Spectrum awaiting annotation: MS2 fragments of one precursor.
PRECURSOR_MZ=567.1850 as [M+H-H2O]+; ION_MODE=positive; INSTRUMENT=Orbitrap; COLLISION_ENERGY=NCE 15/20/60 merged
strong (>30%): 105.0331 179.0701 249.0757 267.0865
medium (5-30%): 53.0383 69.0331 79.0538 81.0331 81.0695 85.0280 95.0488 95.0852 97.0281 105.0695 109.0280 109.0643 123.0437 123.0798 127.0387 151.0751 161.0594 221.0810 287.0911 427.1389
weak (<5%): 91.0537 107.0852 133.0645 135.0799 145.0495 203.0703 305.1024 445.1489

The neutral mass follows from [M+H-H2O]+ as 567.1850 + 17.0033 = 584.1883 Da.
Candidates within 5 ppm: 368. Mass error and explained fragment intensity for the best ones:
C29H27F3N4O6 0.0 ppm, 100%
C27H24N10O6 +0.4 ppm, 100%
C30H32O12 -1.9 ppm, 100%
Equal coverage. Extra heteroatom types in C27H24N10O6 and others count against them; C30H32O12 stands (-1.9 ppm, RDBE 15).
The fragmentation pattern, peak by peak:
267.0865 C13H15O6+, loss of C17H16O5
249.0757 C13H13O5+, loss of C17H18O6
179.0701 C10H11O3+, loss of C20H20O8
151.0751 C9H11O2+, loss of C21H20O9
105.0331 C7H5O+, loss of C23H26O10; benzoyl
95.0488 C6H7O+, loss of C24H24O10
81.0331 C5H5O+, loss of C25H26O10
Fragmentation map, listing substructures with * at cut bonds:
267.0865 *C1OC(COC(=O)c2ccccc2)C(O)C(O)C1O
151.0751 *C(*)COC(=O)c1ccccc1
Biosynthesis-based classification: Terpenoids > Monoterpenoids > Pinane monoterpenoids
Which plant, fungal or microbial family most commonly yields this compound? Paeoniaceae
The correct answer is Benzoylpaeoniflorin, C30H32O12, SMILES CC12CC3(O)OC(O1)C1(COC(=O)c4ccccc4)C3CC21OC1OC(COC(=O)c2ccccc2)C(O)C(O)C1O.
